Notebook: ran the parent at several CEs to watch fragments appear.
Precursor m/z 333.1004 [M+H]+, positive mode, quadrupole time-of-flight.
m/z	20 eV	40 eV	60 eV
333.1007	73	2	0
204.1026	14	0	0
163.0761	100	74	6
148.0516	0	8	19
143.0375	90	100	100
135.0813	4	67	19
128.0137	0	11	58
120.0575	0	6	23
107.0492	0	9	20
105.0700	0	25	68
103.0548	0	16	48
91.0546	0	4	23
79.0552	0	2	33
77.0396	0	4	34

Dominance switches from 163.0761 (C10H11O2+) to 143.0375 (C6H8ClN2+) across the collision energy range.
{"fragments": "204.1026 C12H14NO2+, 163.0761 C10H11O2+, 143.0375 C6H8ClN2+, 135.0813 C9H11O+, 128.0137 C8H2NO+, 107.0492 C7H7O+, 105.0700 C8H9+, 103.0548 C8H7+", "formula": "C17H17ClN2O3", "smiles": "COc1ccc2c(c1)CC(C(=O)N(C)c1ccc(Cl)cn1)CO2"}
